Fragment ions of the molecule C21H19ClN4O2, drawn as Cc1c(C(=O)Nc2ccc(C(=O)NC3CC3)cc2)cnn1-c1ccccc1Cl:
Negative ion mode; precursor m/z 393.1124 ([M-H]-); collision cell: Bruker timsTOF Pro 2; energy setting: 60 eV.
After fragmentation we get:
BEGIN PEAKS
90.036: 26 C6H4N-
92.051: 100 C6H6N-
117.045: 5 C7H5N2-
118.031: 8 C7H4NO-
120.046: 3 C7H6NO-
126.012: 73
147.056: 8 C8H7N2O-
154.053: 10 C10H6N2-
155.061: 30 C10H7N2-
175.087: 7 C10H11N2O-
191.038: 3 C10H8ClN2-
END PEAKS
CCS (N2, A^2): 208.8
